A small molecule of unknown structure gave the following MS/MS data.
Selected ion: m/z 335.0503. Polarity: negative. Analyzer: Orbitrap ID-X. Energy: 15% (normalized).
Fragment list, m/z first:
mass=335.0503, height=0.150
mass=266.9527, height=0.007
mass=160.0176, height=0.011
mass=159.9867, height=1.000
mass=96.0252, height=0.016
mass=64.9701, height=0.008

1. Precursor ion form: [M-H]-
2. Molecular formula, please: C15H13FN2O4S
3. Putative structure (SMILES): O=C(O)C1Cc2ccccc2CN1S(=O)(=O)c1cncc(F)c1
